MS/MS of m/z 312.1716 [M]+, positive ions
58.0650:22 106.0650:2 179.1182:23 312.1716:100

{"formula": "C18H22N3O2+", "fragments": "179.1182 C10H15N2O+; 58.0650 C3H8N+", "groups": "amide, quaternary ammonium, benzene ring", "smiles": "C[N+](C)(CC(=O)Nc1ccccc1)CC(=O)Nc1ccccc1", "name": "Carcainium", "instrument": "Orbitrap ID-X", "collision_energy": "20% (normalized)"}
